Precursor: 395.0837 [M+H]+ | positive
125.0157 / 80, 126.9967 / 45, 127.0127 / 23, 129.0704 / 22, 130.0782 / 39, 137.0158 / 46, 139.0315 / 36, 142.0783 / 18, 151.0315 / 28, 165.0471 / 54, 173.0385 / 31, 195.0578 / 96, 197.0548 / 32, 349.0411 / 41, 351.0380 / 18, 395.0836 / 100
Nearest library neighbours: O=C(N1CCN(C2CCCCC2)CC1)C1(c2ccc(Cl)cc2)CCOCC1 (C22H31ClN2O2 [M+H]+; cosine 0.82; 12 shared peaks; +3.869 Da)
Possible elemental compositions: C18H19ClN2O4S (+2.6 ppm), C13H25ClFO6PS (-4.5 ppm), C19H11F5N2O2 (+6.0 ppm), C24H14ClF3 (+7.1 ppm); 209 CHNOPSFCl formulas within 10 ppm
Proposed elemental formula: C18H19ClN2O4S
Identify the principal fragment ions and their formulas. 195.0578 C11H12ClO+, 165.0471 C10H10Cl+, 125.0157 C7H6Cl+
2D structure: CCOC(=O)c1csc(NC(=O)C2(c3ccc(Cl)cc3)CCOCC2)n1
Which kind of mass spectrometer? Bruker timsTOF Pro 2
CE: 20/40/60 eV combined
Collision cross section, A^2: 195.9
